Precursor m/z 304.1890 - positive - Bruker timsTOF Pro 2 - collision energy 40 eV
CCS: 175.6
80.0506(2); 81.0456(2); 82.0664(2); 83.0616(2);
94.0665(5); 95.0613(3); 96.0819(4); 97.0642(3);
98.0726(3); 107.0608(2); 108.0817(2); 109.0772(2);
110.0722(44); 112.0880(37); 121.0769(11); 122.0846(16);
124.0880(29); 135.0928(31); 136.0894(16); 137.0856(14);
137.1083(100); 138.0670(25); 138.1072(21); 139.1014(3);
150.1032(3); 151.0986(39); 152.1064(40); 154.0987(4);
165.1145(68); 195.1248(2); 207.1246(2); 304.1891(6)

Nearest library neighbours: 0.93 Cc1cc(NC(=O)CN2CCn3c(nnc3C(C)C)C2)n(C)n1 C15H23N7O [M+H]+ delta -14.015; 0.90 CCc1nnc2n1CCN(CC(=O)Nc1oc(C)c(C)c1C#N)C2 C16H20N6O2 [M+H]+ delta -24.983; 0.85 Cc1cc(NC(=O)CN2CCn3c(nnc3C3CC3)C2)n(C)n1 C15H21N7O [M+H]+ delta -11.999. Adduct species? [M+H]+. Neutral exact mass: 303.1808. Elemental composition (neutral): C14H21N7O. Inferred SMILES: CCc1nnc2n1CCN(CC(=O)Nc1cc(C)nn1C)C2.
